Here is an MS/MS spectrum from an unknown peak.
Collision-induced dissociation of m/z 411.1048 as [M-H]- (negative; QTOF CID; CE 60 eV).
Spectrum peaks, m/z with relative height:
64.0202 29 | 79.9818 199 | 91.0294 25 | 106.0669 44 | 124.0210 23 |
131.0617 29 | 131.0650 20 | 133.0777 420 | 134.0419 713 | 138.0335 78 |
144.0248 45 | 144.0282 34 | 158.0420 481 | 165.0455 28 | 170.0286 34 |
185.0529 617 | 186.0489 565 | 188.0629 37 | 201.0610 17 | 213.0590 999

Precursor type [M-H]-; M(neutral) = 411.1048 + 1.0073 = 412.1121 Da.
Elemental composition C19H17FN6O2S (+0.7 ppm, RDBE 14), picked from 228 formulas within 10 ppm.
Fragment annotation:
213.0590 C11H6FN4-, loss of C8H10N2O2S
170.0286 C7H8NO2S-, loss of C12H8FN5
79.9818 H2NO2S-, loss of C19H14FN5
These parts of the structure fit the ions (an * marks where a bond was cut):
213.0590 *c1ccc2nnc(-c3ccc(F)cc3)n2n1
170.0286 *c1ccc(S(N)(=O)=O)c(C)c1
79.9818 *S(N)(=O)=O
Identified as 4-({[3-(4-fluorophenyl)-[1,2,4]triazolo[4,3-b]pyridazin-6-yl]amino}methyl)-2-methylbenzene-1-sulfonamide (C19H17FN6O2S); SMILES: Cc1cc(CNc2ccc3nnc(-c4ccc(F)cc4)n3n2)ccc1S(N)(=O)=O
